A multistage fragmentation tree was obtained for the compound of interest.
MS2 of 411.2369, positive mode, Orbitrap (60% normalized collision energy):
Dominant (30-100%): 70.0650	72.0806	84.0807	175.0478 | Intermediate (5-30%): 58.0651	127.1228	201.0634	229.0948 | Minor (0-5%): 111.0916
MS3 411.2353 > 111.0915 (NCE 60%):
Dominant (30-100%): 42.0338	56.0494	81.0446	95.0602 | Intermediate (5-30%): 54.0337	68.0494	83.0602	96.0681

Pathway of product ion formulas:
C21H30F3N4O+ -(C15H19F3N2O)-> C6H11N2+
- Precursor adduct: [M+H]+
- Best-fit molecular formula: C21H29F3N4O
- Annotated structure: CCN1CCN(CC#CCOC2CCN(c3cc(C(F)(F)F)ccn3)CC2)CC1
